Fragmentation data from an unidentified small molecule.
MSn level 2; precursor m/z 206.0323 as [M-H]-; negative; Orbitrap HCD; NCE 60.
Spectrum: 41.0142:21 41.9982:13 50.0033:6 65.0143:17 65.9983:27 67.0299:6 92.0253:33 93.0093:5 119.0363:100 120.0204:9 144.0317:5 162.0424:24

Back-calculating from [M-H]-, 206.0323 + 1.0073 yields a neutral mass of 207.0396 Da.
5 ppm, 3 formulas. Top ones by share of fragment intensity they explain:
C7H5N5O3 +1.6 ppm, 100%
C5H7F2N5S +2.7 ppm, 69%
C7H13NO2S2 +3.9 ppm, 26%
Since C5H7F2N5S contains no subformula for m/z 162.0424, and C7H5N5O3 yields C6H4N5O-, the latter is preferred.
The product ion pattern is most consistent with C7H5N5O3 (mass error +1.6 ppm, RDBE 8).
Fragment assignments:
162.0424 C6H4N5O-, loss of carbon dioxide (CO2)
144.0317 C6H2N5-, loss of CH2O3
119.0363 C5H3N4-, loss of C2HNO3
41.9982 CNO-, loss of C6H4N4O2; cyanate
Which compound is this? pterin-6-carboxylic acid, C7H5N5O3, SMILES c12nc(C(=O)O)cnc1[nH]c(N)nc2=O.
NP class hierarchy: Alkaloids > Pseudoalkaloids
Natural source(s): Capsicum annuum
